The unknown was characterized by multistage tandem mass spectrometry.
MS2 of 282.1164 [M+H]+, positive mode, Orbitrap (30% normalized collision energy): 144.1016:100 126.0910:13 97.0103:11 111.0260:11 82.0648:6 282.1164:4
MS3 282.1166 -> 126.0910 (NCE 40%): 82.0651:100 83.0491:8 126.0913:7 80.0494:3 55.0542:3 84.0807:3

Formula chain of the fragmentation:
C14H20NO3S+ -(C7H8O2S)-> C7H12NO+
{"formula": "C14H19NO3S", "smiles": "c1(CCC(=O)N2CCC(CC(=O)O)CC2)ccsc1"}
